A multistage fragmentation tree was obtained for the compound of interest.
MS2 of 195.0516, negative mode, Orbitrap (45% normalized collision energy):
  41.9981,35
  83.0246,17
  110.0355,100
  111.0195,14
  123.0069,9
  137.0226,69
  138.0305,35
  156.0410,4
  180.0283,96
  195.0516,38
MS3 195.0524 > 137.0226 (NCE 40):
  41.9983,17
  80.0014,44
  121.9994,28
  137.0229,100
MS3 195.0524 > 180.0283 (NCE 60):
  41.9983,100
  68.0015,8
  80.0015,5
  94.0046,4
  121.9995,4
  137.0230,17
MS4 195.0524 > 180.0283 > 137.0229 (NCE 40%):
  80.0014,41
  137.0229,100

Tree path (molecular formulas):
C7H7N4O3- -(CH3)-> C6H4N4O3- -(CHNO)-> C5H3N3O2-
adduct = [M-H]-
formula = C7H8N4O3
smiles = Cn1c(=O)c2[nH]c(=O)[nH]c2n(C)c1=O
name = 1,3-Dimethyluric acid
